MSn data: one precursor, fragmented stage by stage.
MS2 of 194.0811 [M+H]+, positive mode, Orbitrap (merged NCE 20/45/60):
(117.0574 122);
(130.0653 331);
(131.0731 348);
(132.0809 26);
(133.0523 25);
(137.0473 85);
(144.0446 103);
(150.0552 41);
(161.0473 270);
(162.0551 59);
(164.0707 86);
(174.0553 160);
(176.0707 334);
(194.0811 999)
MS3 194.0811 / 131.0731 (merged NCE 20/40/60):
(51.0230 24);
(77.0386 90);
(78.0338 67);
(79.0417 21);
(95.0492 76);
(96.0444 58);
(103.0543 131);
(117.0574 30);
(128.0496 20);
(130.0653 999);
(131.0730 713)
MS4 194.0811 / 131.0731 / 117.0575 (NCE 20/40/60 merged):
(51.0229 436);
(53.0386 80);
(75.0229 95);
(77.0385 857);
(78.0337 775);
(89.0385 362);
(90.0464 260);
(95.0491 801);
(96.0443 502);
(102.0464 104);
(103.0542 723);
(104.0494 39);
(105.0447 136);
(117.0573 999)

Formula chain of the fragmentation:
C10H12NO3+, minus CH3O3 gives C9H9N+, minus CH2 gives C8H7N+
{"formula": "C10H11NO3", "smiles": "O=C(O)c1ccnc(C2CCCO2)c1"}
